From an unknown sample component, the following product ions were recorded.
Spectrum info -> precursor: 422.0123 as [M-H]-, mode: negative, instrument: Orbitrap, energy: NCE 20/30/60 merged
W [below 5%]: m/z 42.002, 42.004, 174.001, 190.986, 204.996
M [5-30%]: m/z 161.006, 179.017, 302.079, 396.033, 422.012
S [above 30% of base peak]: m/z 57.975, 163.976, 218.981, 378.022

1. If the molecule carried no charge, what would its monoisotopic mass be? 423.0211
2. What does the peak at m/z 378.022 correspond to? C18H11F3NOS2-
3. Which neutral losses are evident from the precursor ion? CO2 (carbon dioxide) to 378.022
4. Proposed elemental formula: C19H12F3NO3S2
5. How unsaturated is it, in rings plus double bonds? 13
6. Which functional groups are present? carboxylic acid; lactam; thioether; benzene ring; trifluoromethyl
7. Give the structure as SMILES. O=C(O)c1ccc(C=C2SC(=S)N(Cc3cccc(C(F)(F)F)c3)C2=O)cc1
8. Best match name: CY-09
